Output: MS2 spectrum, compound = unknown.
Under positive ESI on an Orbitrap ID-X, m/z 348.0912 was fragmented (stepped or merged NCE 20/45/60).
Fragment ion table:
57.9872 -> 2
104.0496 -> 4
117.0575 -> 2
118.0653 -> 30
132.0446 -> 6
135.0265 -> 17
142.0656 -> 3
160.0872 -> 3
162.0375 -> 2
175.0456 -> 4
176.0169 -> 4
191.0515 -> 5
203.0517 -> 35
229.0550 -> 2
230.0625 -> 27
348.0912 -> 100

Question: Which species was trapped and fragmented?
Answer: [M+H]+
Question: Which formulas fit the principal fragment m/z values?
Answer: 132.0446 C8H6NO+; 104.0496 C7H6N+
Question: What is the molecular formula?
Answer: C18H13N5OS
Question: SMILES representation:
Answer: Cc1cccc(-c2nnc3sc(Cc4noc5ccccc45)nn23)c1
Question: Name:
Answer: 3-{[3-(3-methylphenyl)[1,2,4]triazolo[3,4-b][1,3,4]thiadiazol-6-yl]methyl}-1,2-benzisoxazole
